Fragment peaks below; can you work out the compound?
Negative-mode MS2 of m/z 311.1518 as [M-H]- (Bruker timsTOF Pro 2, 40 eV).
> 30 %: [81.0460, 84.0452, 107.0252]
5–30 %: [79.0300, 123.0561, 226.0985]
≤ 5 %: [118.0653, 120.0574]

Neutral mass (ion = [M-H]-): 311.1518 + 1.0073 = 312.1591 Da.
30 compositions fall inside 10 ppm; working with C17H20N4O2 (+1.4 ppm; RDBE 10).
The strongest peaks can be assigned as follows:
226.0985 C13H12N3O-, loss of C4H7NO
123.0561 C6H7N2O-, loss of C11H12N2O
107.0252 C5H3N2O-, loss of C12H16N2O
84.0452 C4H6NO-, loss of C13H13N3O
81.0460 C4H5N2-, loss of C13H14N2O2
79.0300 C4H3N2-, loss of C13H16N2O2
These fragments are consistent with N-[2-(2-oxopyrrolidin-1-yl)-1-phenylethyl]-2-(1H-pyrazol-5-yl)acetamide, C17H20N4O2 (O=C(Cc1ccn[nH]1)NC(CN1CCCC1=O)c1ccccc1).
